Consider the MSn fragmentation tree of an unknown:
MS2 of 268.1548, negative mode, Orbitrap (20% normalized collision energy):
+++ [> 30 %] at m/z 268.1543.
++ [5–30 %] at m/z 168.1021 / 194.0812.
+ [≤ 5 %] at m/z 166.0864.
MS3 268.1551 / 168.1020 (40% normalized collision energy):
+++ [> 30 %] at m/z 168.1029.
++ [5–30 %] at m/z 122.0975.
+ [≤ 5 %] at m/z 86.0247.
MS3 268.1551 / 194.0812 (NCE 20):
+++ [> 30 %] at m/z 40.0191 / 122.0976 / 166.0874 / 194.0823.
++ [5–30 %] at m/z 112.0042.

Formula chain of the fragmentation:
C14H22NO4-, minus C5H8O2 gives C9H14NO2-
C14H22NO4-, minus C4H10O gives C10H12NO3-
Adduct: [M-H]-
Formula: C14H23NO4
Smiles: CC(C)(C)OC(=O)N1CC2(CCCC2)CC1C(=O)O
